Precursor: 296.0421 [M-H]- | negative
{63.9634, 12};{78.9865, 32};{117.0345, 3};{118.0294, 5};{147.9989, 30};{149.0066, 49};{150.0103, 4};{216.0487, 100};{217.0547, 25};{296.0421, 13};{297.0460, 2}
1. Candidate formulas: C13H15NO3S2 (+0.1 ppm), C15H14Cl2FN (+2.2 ppm), C8H16ClF3NO3P (-4.9 ppm); 47 CHNOPSFCl formulas within 10 ppm
2. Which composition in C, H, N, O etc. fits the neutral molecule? C13H15NO3S2
3. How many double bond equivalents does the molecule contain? 7
4. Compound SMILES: CC(C)(c1nc(-c2ccc(O)cc2)cs1)S(C)(=O)=O
5. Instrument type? Bruker timsTOF Pro 2
6. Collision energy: 20/40/60 eV combined
7. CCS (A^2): 172.3
